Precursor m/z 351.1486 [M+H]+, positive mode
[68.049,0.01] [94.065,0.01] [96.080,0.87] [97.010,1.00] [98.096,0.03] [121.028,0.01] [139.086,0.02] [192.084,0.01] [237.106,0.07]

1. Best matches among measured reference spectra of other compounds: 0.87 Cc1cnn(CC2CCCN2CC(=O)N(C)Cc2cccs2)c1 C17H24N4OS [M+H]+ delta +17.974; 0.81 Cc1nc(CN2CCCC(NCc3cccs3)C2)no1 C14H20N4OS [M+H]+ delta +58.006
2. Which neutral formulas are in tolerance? C16H22N4O3S (+0.2 ppm), C9H16F6N8 (+3.2 ppm), C13H20F6N2O2 (-4.5 ppm); 34 CHNOPSFCl formulas within 5 ppm
3. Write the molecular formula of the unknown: C16H22N4O3S
4. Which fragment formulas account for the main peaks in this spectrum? 237.106 C12H17N2OS+, 98.096 C6H12N+, 97.010 C5H5S+, 96.080 C6H10N+
5. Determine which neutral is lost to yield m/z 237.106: C4H6N2O2
6. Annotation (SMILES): COCc1noc(C2CCCCN2CC(=O)NCc2cccs2)n1
7. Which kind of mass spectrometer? Orbitrap ID-X
8. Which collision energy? 60% (normalized)
